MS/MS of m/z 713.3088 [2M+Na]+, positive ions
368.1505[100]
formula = C17H20FN5O2
instrument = Bruker timsTOF Pro 2
collision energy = 20/40/60 eV combined
ccs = 269.6
